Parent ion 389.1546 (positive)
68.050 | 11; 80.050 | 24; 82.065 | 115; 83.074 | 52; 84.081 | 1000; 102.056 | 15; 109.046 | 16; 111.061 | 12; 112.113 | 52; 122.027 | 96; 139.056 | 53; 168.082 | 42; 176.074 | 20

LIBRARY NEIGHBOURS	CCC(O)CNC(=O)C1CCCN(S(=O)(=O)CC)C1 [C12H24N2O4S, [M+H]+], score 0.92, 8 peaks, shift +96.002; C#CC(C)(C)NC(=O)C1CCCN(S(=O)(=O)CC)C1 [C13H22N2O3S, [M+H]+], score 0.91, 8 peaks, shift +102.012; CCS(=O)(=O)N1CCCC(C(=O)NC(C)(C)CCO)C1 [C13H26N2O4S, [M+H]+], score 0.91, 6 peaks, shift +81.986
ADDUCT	[M+H]+
FORMULA	C17H25FN2O5S
SMILES	CCS(=O)(=O)N1CCC(N(CCOc2ccccc2F)CC(=O)O)CC1
INSTRUMENT	Bruker timsTOF Pro 2
COLLISION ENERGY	60 eV
CCS	188.8
